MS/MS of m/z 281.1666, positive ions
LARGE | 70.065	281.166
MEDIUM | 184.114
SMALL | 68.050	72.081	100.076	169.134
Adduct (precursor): [M+H]+. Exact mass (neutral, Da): 280.1587. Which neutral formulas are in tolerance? C8H21FN8S (-0.2 ppm), C15H21FN2O2 (+2.2 ppm), C13H26FO3P (-3.7 ppm), C10H22ClFN6 (+5.3 ppm); 13 CHNOPSFCl formulas within 10 ppm. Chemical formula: C15H21FN2O2. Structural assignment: CCC(CNC(=O)C1CCCN1)Oc1ccccc1F. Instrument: Bruker timsTOF Pro 2. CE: stepped 20/40/60 eV. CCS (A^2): 168.3.
